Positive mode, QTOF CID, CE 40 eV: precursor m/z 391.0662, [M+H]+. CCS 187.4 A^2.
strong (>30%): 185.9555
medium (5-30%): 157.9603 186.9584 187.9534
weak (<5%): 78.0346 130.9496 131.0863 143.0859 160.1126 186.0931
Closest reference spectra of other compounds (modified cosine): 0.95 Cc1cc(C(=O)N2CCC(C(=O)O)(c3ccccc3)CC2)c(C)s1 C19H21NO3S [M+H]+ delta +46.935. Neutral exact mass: 390.0579. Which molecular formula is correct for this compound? C18H19BrN2O3. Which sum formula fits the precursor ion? C18H20BrN2O3+. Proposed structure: N1(C(=O)c2cc(Br)cn2C)CCC(C(=O)O)(c2ccccc2)CC1.
